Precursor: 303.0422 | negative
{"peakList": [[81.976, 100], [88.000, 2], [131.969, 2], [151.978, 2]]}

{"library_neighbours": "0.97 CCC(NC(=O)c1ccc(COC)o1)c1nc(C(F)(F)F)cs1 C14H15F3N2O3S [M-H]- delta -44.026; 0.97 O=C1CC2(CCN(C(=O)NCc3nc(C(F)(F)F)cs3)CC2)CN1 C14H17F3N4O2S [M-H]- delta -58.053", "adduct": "[M-H]-", "candidate_formulas": "C12H11F3N2O2S (+0.5 ppm), C10H14ClN4O3P (+0.9 ppm), C8H10FN6O4P (+3.2 ppm), C7H14F2N4O3S2 (+6.4 ppm), C16H11F2O2P (+9.9 ppm); 72 CHNOPSFCl formulas within 10 ppm", "formula": "C12H11F3N2O2S", "rdbe": "7", "groups": "amide; furan; thiazole; trifluoromethyl", "smiles": "CCC(NC(=O)c1ccco1)c1nc(C(F)(F)F)cs1", "name": "N-{1-[4-(trifluoromethyl)-1,3-thiazol-2-yl]propyl}furan-2-carboxamide", "instrument": "Bruker timsTOF Pro 2", "collision_energy": "60 eV", "ccs": "163.7"}
